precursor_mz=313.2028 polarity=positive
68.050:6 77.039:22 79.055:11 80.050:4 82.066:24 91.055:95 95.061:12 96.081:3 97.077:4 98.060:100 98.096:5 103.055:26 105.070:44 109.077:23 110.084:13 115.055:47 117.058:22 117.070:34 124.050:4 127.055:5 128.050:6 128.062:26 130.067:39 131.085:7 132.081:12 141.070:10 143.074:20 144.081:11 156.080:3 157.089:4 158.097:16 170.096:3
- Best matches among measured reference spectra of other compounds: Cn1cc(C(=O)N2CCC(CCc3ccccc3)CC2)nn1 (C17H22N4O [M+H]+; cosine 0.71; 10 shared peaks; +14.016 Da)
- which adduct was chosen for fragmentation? [M+H]+
- Possible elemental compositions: C18H24N4O (+1.6 ppm), C11H21FN10 (+6.6 ppm), C14H30ClFN2O2 (-7.9 ppm), C12H29ClN4O3 (+8.7 ppm), C15H28N4OS (-9.2 ppm); 20 CHNOPSFCl formulas within 10 ppm
- Neutral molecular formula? C18H24N4O
- Annotate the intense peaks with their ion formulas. 130.067 C9H8N+; 117.070 C9H9+; 115.055 C9H7+; 105.070 C8H9+; 91.055 C7H7+
- Substructure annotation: amide, benzene ring, piperidine
- Can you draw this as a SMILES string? Cc1c(C(=O)N2CCC(C)(C)C(c3ccccc3)C2)nnn1C
- Known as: 1-(1,5-dimethyl-1H-1,2,3-triazole-4-carbonyl)-4,4-dimethyl-3-phenylpiperidine
- Which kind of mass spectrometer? Bruker timsTOF Pro 2
- Energy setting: 60 eV
- CCS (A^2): 174.0
